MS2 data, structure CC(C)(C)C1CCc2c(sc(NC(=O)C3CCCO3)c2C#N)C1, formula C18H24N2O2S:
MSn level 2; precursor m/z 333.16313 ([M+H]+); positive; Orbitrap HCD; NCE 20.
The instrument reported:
Dominant [30-100%]: 219.05994 [C11H11N2OS+],273.10742 [C15H17N2OS+],333.16534 [C18H25N2O2S+]. Intermediate [5-30%]: 55.05429 [C4H7+],233.07577 [C12H13N2OS+],291.11853 [C15H19N2O2S+]. Minor [0-5%]: 59.04920 [C3H7O+].
